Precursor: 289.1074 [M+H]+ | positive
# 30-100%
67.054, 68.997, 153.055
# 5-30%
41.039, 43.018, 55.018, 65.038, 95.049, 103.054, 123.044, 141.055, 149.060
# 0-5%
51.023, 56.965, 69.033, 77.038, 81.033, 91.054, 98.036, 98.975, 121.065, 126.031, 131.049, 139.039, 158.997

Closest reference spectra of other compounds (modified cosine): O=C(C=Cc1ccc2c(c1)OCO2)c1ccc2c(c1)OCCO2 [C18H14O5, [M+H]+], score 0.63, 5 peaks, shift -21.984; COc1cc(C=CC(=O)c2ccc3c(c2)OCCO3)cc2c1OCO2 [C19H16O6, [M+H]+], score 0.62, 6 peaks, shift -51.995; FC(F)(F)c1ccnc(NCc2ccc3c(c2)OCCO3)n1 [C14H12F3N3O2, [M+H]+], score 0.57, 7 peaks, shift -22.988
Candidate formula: C16H16O5
The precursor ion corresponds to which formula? C16H17O5+
Chemical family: Linear 1,3-diarylpropanoids
What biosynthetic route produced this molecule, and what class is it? Shikimates and Phenylpropanoids / Flavonoids / Chalcones
Putative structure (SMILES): COc1cc(O)cc(O)c1CCC(=O)c1ccc(O)cc1
Proper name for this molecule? Loureirin D
Natural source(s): Dracaena cochinchinensis
Instrument: Orbitrap ID-X, MSn scans merged into one pseudo-MS2
Collision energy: NCE 15/20/40/60 merged
